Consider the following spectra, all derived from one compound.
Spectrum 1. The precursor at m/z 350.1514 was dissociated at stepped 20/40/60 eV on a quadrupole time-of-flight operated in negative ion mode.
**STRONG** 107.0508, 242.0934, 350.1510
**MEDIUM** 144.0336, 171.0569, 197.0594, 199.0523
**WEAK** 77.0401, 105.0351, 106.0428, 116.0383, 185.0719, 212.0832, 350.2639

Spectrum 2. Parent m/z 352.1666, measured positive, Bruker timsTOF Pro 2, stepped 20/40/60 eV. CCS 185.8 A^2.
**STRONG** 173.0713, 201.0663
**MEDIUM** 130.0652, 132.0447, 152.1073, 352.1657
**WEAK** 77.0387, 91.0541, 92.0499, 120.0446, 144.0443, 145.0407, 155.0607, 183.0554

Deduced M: 351.1587 from 350.1514 as [M-H]-, 351.1593 from 352.1666 as [M+H]+.
{"formula": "C20H21N3O3", "fragments": "from the [M+H]+ precursor, 201.0663 C11H9N2O2+, 173.0713 C10H9N2O+, 152.1073 C9H14NO+, 132.0447 C8H6NO+, 130.0652 C9H8N+", "smiles": "O=C(CCc1nc2ccccc2c(=O)[nH]1)NCCOc1ccc(C)cc1"}
